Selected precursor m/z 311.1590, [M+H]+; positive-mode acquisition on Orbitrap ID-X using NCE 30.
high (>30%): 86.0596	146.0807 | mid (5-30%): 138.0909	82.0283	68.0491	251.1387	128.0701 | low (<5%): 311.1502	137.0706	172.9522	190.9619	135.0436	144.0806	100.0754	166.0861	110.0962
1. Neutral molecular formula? C15H22N2O5
2. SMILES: COC(=O)C1CC(O)CN1C(=O)C(c1cc(C)no1)C(C)C
